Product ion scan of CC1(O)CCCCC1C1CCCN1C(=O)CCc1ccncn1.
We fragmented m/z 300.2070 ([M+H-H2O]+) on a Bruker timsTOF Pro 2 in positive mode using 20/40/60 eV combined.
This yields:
mass = np.array([135.0559,107.0608,300.2080,79.0299,80.0505,148.0304,231.1487])
height = np.array([100,46,43,5,3,3,3])
